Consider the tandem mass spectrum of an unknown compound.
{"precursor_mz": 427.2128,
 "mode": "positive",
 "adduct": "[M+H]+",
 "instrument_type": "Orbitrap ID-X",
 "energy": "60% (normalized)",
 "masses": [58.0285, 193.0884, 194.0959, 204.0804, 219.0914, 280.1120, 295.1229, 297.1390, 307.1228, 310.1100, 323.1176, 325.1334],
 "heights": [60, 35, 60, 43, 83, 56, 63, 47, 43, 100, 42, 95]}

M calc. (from [M+H]+): 427.2128 - 1.0073 = 426.2055 Da
5 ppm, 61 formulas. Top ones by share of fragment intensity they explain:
C26H26N4O2 -0.1 ppm, 100%
C18H27F5N4O2 +0.2 ppm, 80%
C18H30N6O4S +1.4 ppm, 78%
C13H31ClN10O2S +3.4 ppm, 84%
Record: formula C26H26N4O2; mass accuracy -0.1 ppm; RDBE 16; chosen by fragment support.
Explaining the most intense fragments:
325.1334 C22H17N2O+, loss of C4H10N2O
310.1100 C21H14N2O+, loss of C5H13N2O
307.1228 C22H15N2+, loss of C4H12N2O2
297.1390 C21H17N2+, loss of C5H10N2O2
295.1229 C21H15N2+, loss of C5H12N2O2
219.0914 C15H11N2+, loss of C11H16N2O2
204.0804 C15H10N+, loss of C11H17N3O2
194.0959 C14H12N+, loss of C12H15N3O2
58.0285 C2H4NO+, loss of C24H23N3O
Rough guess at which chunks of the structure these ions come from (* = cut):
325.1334 *Cc1cccc(N=C(c2ccccc2)c2c(O)[nH]c3cc(*)ccc23)c1
310.1100 *c1cccc(N=C(c2ccccc2)c2c(O)[nH]c3cc(*)ccc23)c1
194.0959 *Cc1cccc(N=C(*)c2ccccc2)c1
58.0285 *C(=O)NC
Which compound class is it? Organoheterocyclic compounds > Indoles and derivatives > Indolecarboxylic acids and derivatives
The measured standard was MEK inhibitor (C26H26N4O2), SMILES CN(C)Cc1cccc(N=C(c2ccccc2)c2c(O)[nH]c3cc(C(=O)NC)ccc23)c1.
Isomers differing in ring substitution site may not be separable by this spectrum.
